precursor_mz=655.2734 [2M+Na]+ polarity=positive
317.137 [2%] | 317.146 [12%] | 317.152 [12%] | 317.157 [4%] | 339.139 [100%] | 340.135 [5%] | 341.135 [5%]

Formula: C17H20N2O4
Precursor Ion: C34H40N4NaO8+
Smiles: COc1ccc(CN(C)C(=O)c2ccn(C)c(=O)c2)c(OC)c1
Instrument: Bruker timsTOF Pro 2
Collision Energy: 20 eV
Ccs: 246.4
